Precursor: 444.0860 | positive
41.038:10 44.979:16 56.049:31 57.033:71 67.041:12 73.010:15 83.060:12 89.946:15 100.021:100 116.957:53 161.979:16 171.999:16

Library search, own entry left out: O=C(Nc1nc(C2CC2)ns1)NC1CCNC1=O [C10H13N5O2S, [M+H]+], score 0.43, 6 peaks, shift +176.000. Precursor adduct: [M+H]+. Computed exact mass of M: 443.0810. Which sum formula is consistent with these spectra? C16H16F3N7OS2. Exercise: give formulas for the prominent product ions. 171.999 C5H6N3S2+, 116.957 C2HN2S2+, 67.041 C4H5N+, 57.033 C3H5O+, 56.049 C3H6N+, 41.038 C3H5+. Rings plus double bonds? 11. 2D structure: CCC(=O)N(c1nnc(Sc2nn3c(C(F)(F)F)nnc3c(C)c2C)s1)C1CC1. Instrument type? Orbitrap ID-X. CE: NCE 60.
